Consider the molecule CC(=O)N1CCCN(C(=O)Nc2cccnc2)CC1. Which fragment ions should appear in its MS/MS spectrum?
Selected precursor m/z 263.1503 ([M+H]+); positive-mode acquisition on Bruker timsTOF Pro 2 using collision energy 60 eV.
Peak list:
{"peaks": [[66.034, 3], [78.034, 15], [84.080, 3], [93.045, 8], [94.029, 6], [101.107, 3], [121.040, 100]]}
